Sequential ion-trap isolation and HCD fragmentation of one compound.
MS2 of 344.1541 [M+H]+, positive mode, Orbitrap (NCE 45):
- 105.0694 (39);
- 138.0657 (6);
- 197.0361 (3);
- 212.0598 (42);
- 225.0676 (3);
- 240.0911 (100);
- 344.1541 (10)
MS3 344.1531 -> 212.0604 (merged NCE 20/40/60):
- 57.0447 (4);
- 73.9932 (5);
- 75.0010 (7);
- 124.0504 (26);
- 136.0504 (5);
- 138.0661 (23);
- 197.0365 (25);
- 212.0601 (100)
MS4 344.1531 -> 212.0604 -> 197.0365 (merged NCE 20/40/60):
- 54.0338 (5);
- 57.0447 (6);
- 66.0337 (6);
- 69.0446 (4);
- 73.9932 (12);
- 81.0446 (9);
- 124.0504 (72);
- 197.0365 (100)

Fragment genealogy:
C17H22N5OS+ -(C10H12)-> C7H10N5OS+ -(CH3)-> C6H7N5OS+
1. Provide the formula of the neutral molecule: C17H21N5OS
2. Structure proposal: CCn1c(SCCc2ccccc2)nnc1-c1cn(C)nc1OC
